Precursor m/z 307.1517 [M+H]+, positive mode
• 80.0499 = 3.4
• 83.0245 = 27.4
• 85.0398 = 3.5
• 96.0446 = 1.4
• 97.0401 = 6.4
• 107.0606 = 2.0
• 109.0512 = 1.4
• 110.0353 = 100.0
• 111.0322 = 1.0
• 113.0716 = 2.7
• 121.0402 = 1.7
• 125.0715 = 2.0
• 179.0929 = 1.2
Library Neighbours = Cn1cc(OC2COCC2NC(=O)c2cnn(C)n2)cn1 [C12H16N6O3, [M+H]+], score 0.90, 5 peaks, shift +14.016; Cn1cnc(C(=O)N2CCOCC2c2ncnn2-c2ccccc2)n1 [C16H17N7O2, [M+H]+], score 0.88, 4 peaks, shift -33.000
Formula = C13H18N6O3
Fragments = 110.0353 C4H4N3O+, 97.0401 C4H5N2O+, 83.0245 C3H3N2O+
Smiles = CCn1cc(OC2COCC2NC(=O)c2cnn(C)n2)cn1
Instrument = Bruker timsTOF Pro 2
Collision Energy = 60 eV
Ccs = 172.0
